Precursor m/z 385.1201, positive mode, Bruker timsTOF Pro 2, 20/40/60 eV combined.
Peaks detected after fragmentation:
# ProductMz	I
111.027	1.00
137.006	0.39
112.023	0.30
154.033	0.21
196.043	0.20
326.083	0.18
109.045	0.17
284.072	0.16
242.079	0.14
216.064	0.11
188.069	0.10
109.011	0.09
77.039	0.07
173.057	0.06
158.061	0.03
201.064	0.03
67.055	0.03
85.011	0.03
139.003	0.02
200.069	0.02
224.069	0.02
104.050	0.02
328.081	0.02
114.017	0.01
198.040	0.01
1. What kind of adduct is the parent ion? [M+H]+
2. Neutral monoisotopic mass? 384.1119
3. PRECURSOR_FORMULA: C18H20F3N2O2S+
4. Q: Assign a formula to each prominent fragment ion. 154.033 C7H8NOS+, 137.006 C7H5OS+, 111.027 C6H7S+
5. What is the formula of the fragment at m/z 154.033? C7H8NOS+
6. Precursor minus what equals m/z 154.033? C11H12F3NO
7. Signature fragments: 77.039 = phenyl
8. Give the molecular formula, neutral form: C18H19F3N2O2S
9. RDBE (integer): 9
10. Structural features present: amide; benzene ring; thiophene; trifluoromethyl
11. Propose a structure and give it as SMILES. CC(=O)NC(CC(=O)Nc1cccc(CCC(F)(F)F)c1)c1cccs1
